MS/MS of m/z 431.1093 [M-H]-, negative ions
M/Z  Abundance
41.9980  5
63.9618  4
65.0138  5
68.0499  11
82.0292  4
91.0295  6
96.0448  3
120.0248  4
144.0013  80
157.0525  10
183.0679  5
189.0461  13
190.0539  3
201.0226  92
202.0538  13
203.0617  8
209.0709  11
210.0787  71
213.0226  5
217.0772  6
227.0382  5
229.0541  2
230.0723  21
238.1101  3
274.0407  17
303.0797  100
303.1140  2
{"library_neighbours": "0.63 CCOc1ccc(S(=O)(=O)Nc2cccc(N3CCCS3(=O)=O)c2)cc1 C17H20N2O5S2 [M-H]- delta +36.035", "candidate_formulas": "C21H19ClF2N4O2 (+0.3 ppm), C14H18F6N6OS (-0.3 ppm), C21H27ClF2OS2 (+1.4 ppm), C26H18F2O4 (-1.7 ppm), C16H28Cl2FN2O4P (+4.2 ppm); 141 CHNOPSFCl formulas within 5 ppm", "formula": "C21H19ClF2N4O2", "fragments": "91.0295 C5H3N2-, 68.0499 C4H6N-, 41.9980 CNO-", "smiles": "c1ccc(F)cc1C1=NC2(CCN(CC(=O)Nc3ccc(F)c(Cl)c3)CC2)NC1=O", "instrument": "Orbitrap ID-X", "collision_energy": "NCE 60%"}
